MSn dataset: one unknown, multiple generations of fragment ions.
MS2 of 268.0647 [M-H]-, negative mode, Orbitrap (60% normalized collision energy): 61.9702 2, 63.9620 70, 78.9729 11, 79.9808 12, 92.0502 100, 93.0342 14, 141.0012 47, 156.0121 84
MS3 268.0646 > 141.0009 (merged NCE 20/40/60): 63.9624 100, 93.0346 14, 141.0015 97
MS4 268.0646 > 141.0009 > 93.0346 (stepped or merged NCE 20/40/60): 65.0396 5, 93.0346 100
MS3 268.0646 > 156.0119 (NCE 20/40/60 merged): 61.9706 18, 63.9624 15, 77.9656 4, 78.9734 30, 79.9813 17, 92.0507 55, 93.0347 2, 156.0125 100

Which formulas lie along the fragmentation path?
C12H14NO4S- -(C6H9NO2)-> C6H5O2S- -(OS)-> C6H5O-
C12H14NO4S- -(C6H8O2)-> C6H6NO2S-
formula	C12H15NO4S
smiles	c1(S(=O)(=O)NC2(C(=O)O)CCCC2)ccccc1
